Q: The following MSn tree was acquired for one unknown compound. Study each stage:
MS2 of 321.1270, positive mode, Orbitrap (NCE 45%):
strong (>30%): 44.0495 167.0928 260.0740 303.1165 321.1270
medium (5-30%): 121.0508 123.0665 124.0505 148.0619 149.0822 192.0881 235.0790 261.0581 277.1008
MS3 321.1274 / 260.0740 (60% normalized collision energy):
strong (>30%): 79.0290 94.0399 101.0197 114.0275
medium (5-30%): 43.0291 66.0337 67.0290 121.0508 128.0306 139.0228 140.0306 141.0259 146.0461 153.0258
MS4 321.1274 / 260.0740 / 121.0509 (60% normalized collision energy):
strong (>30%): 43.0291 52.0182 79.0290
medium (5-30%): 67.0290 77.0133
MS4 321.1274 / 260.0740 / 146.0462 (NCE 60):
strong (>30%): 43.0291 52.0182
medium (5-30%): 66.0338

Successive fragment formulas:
C14H15F2N6O+, minus C2H7NO gives C12H8F2N5+, minus C6H4F2 gives C6H4N5+
How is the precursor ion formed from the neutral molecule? [M+H]+
Deduce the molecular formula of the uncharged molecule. C14H14F2N6O
Annotation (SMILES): Cn1ncc2c(NCCO)nc(Nc3ccc(F)c(F)c3)nc21
